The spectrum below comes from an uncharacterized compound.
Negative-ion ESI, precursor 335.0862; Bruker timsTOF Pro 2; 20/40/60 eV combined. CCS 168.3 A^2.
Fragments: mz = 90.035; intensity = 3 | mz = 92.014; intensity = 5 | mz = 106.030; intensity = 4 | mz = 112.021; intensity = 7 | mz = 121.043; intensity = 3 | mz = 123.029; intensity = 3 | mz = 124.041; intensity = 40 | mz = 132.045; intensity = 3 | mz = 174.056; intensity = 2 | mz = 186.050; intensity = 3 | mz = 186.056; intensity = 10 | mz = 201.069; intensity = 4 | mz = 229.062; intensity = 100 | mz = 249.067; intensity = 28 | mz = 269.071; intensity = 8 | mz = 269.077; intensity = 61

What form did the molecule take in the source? [M+HCOO]-. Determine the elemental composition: C12H13F3N2O3. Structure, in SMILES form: Cc1cc(C(=O)N2CC(C(N)=O)C(C(F)(F)F)C2)co1.
